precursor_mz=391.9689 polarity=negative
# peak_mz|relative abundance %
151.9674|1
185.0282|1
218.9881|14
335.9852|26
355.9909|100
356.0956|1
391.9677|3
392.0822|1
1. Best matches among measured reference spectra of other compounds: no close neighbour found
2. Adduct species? [M+Cl]-
3. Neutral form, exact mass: 357.0005
4. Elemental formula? C12H14Cl2FNO4S
5. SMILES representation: CS(=O)(=O)c1ccc(C(O)C(CF)NC(=O)C(Cl)Cl)cc1
6. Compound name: Florfenicol
7. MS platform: Orbitrap ID-X
8. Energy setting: 15% (normalized)
